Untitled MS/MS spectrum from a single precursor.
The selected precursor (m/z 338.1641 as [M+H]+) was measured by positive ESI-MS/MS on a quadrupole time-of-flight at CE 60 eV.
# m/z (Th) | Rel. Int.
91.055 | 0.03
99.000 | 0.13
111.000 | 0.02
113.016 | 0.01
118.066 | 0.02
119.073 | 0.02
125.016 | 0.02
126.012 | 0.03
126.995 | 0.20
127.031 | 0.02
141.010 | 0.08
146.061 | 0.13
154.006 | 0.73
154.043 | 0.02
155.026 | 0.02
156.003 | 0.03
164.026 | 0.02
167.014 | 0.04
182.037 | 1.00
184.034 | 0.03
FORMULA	C17H24ClN3O2
SMILES	CNCC1CCCN(C(=O)CN2CCOc3ccc(Cl)cc32)C1
